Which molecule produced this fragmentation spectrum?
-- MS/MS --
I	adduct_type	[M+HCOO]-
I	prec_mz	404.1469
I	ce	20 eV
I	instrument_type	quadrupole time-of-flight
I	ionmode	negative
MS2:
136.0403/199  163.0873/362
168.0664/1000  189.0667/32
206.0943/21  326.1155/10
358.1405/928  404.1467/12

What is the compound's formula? C18H21N3O5. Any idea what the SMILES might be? COC(=O)c1cc(CNC(=O)NCCNC(=O)c2ccccc2)oc1C.
